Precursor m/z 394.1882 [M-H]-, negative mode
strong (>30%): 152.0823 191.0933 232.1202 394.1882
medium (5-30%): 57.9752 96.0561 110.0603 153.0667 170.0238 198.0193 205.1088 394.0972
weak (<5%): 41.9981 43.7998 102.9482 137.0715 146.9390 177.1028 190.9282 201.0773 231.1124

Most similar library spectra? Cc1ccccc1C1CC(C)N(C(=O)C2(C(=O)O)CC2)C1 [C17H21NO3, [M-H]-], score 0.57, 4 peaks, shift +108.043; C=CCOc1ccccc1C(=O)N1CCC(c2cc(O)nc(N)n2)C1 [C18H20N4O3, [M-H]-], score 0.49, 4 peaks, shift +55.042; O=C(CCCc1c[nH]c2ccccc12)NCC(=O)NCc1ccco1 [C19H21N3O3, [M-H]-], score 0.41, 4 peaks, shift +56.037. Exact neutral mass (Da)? 395.1957. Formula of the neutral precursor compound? C21H25N5O3. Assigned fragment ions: 232.1202 C11H14N5O-, 205.1088 C10H13N4O-, 191.0933 C9H11N4O-, 152.0823 C7H10N3O-, 137.0715 C7H9N2O-, 96.0561 C4H6N3-. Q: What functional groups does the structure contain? amide; methoxy; benzene ring; pyrazole; pyrimidine. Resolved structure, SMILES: CCCc1cc(=O)nc(-n2nc(C)cc2NC(=O)CCc2ccc(OC)cc2)[nH]1. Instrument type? Orbitrap ID-X. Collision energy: stepped or merged NCE 20/45/60.
